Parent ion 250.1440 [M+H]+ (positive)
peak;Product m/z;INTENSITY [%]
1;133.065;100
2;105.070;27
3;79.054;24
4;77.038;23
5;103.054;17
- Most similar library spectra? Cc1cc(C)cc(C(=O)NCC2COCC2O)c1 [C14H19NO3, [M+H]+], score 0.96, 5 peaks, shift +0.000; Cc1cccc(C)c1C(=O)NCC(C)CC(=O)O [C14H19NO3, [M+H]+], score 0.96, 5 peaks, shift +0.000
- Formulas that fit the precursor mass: C14H19NO3 (+0.9 ppm), C7H19N7OS (-1.8 ppm), C11H20FNO4 (-3.7 ppm), C9H20ClN5O (+4.4 ppm), C12H16FN5 (-9.0 ppm); 8 CHNOPSFCl formulas within 10 ppm
- Which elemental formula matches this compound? C14H19NO3
- Exercise: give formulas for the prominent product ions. 133.065 C9H9O+; 105.070 C8H9+; 103.054 C8H7+; 79.054 C6H7+; 77.038 C6H5+
- Ring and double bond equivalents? 6
- Substructure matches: carboxylic acid; amide; benzene ring
- Proposed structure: CCc1ccc(C(=O)N(C)C(CC)C(=O)O)cc1
- Instrument: Bruker timsTOF Pro 2
- Which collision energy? 20/40/60 eV combined
- CCS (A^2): 156.5
